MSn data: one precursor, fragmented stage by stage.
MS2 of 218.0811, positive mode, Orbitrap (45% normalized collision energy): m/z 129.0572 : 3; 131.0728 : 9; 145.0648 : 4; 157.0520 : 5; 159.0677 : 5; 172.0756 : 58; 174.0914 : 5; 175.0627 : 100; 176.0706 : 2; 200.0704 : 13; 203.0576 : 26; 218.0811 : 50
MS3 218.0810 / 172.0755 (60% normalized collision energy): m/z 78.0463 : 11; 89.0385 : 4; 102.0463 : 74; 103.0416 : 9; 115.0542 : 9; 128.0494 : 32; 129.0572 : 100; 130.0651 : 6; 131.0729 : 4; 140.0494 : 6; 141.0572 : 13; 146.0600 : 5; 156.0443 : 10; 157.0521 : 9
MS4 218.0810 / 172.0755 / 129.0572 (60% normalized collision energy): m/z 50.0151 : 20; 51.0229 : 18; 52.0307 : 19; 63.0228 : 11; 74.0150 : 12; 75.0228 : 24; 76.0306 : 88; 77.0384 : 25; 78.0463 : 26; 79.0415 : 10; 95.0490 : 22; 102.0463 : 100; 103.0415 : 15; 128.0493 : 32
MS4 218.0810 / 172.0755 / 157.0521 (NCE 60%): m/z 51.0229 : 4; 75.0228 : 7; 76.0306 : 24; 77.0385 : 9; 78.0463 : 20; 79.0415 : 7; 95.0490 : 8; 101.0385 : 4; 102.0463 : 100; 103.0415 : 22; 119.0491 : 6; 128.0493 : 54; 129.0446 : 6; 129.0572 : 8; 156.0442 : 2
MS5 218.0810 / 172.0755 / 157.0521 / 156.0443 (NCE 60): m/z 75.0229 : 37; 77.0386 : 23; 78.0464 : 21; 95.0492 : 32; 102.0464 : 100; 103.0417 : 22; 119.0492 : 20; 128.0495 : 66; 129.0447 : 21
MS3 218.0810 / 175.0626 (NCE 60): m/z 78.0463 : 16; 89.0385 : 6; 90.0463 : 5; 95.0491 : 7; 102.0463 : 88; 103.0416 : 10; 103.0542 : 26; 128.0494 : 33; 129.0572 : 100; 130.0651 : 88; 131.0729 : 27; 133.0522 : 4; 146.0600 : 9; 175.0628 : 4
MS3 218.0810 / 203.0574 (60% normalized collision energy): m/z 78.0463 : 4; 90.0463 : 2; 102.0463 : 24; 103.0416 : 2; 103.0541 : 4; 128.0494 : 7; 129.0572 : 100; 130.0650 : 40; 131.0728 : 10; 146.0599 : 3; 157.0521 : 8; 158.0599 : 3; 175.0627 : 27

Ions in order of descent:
C12H12NO3+, minus CH2O2 gives C11H10NO+, minus C2H3O gives C9H7N+
C12H12NO3+, minus CH2O2 gives C11H10NO+, minus CH3 gives C10H7NO+, minus H gives C10H6NO+
C12H12NO3+, minus C2H3O gives C10H9NO2+
C12H12NO3+, minus CH3 gives C11H9NO3+
Q: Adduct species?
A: [M+H]+
Q: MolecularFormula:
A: C12H11NO3
Q: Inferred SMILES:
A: COc1ccc2cc(C(=O)O)c(C)nc2c1
